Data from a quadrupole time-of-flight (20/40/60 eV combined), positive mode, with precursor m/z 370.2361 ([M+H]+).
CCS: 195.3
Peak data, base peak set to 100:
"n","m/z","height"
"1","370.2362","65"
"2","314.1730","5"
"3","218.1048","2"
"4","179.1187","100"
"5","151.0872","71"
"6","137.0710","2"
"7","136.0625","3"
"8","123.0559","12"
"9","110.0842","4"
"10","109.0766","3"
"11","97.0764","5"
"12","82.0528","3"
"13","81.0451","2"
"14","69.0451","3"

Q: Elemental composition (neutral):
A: C19H27N7O
Q: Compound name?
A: 1-tert-butyl-N-[(2S,3S)-2-(1-ethyl-1H-imidazol-2-yl)oxan-3-yl]-1H-pyrazolo[3,4-d]pyrimidin-4-amine
Q: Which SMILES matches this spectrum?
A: CCn1ccnc1C1OCCCC1Nc1ncnc2c1cnn2C(C)(C)C
